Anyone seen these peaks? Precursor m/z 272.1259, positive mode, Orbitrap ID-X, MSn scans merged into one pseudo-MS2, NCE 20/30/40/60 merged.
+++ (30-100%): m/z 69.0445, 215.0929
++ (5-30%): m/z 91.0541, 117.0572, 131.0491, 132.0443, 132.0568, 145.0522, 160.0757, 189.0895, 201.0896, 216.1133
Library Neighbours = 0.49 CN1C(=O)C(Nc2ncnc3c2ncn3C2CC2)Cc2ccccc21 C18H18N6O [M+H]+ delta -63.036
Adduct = [M+H]+
Formula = C12H13N7O
Fragments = 91.0541 C7H7+
Groups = methoxy; benzene ring
Smiles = c1c(-c2ccccc2OC)nnn1Cc1nnnn1C
